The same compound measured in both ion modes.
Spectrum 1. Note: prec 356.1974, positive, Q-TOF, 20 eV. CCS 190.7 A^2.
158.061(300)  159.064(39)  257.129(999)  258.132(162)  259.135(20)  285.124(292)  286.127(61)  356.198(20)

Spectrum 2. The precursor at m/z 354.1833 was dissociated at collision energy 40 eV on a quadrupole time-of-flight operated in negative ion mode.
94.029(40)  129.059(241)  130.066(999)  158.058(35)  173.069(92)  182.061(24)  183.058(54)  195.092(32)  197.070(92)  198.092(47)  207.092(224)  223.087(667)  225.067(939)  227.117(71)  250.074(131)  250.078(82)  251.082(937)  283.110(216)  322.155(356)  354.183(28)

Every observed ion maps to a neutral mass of 355.1901 from 356.1974 as [M+H]+, 355.1906 from 354.1833 as [M-H]-.
- Best-fit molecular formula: C20H25N3O3
- Annotate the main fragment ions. from the [M-H]- precursor, 322.155 C19H20N3O2-; 251.082 C15H11N2O2-; 225.067 C13H9N2O2-; 223.087 C14H11N2O-; 130.066 C9H8N-
- Putative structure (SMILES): COC1CC(C(=O)N2CCCC2)N(C(=O)c2cc3ccc(C)cc3[nH]2)C1
